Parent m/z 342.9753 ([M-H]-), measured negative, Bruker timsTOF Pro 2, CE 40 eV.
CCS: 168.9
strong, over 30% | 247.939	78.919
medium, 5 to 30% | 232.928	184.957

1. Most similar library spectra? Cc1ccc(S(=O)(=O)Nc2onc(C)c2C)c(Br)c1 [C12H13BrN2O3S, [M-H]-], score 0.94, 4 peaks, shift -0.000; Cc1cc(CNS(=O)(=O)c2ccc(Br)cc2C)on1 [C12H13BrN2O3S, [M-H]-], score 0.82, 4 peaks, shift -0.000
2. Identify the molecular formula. C12H13BrN2O3S
3. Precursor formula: C12H12BrN2O3S-
4. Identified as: 3-bromo-5-methyl-N-[(3-methyl-1,2-oxazol-5-yl)methyl]benzene-1-sulfonamide
5. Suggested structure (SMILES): Brc1cc(C)cc(S(=O)(=O)NCc2cc(C)no2)c1
